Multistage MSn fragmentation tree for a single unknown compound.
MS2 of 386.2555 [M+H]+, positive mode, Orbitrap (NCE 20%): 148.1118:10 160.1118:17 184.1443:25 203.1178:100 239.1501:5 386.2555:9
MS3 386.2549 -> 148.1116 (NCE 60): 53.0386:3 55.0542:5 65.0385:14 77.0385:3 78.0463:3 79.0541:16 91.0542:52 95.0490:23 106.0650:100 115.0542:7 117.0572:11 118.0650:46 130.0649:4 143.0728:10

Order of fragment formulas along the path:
C21H32N5O2+ -(C11H18N4O2)-> C10H14N+
FORMULA	C21H31N5O2
SMILES	O=C(NCc1ccccc1N1CCCC1)N1CCN(C(=O)N2CCCC2)CC1
